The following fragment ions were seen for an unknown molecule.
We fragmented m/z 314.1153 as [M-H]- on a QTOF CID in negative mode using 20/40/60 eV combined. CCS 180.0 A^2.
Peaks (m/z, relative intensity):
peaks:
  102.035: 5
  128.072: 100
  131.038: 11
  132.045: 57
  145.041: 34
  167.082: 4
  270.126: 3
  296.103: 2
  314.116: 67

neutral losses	CO2 (carbon dioxide) to 270.126
formula	C16H17N3O4
smiles	O=C(O)C1CCCCN1C(=O)Cn1ncc2ccccc2c1=O
